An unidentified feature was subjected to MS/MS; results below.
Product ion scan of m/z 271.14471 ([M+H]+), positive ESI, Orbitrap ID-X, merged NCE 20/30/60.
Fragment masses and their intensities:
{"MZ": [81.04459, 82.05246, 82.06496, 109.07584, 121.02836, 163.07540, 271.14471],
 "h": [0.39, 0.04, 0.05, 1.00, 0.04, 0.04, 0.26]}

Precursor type [M+H]+; M(neutral) = 271.14471 - 1.0073 = 270.1374 Da.
11 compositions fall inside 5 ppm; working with C16H18N2O2 (+2.2 ppm; RDBE 9).
Fragments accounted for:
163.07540 C10H11O2+, loss of C6H8N2
121.02836 C7H5O2+, loss of C9H14N2
109.07584 C6H9N2+, loss of C10H10O2
82.05246 C4H6N2+, loss of C12H13O2
81.04459 C4H5N2+, loss of C12H14O2
Possible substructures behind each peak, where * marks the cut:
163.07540 *Oc1ccc(C(=O)C2CC2)cc1
121.02836 *Oc1ccc(C(*)=O)cc1
109.07584 *CCCc1cnc[nH]1
82.05246 *Cc1cnc[nH]1
Answer: ciproxifan; C16H18N2O2; O=C(c1ccc(OCCCc2cnc[nH]2)cc1)C1CC1
